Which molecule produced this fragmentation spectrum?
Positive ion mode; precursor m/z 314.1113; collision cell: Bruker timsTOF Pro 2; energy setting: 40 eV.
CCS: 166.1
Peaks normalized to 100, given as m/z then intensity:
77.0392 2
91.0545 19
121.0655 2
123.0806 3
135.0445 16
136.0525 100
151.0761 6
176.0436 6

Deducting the [M+H]+ adduct from the precursor gives 314.1113 - 1.0073 = 313.1040 Da.
formula_candidates=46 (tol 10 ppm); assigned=C14H14F3N3O2; error=+0.7 ppm; rdbe=8
Taking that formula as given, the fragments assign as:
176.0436 C6H5F3N3+, loss of C8H10O2
151.0761 C9H11O2+, loss of C5H4F3N3
135.0445 C8H7O2+, loss of C6H8F3N3
91.0545 C7H7+, loss of C7H8F3N3O2; benzyl/tropylium
Substructure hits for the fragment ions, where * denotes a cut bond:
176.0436 *CNc1nccc(C(F)(F)F)n1
151.0761 *Cc1cccc(OC)c1OC
135.0445 *c1cccc(OC)c1OC
Formula C14H14F3N3O2 - structure c1ccc(OC)c(OC)c1CNc1nccc(C(F)(F)F)n1.
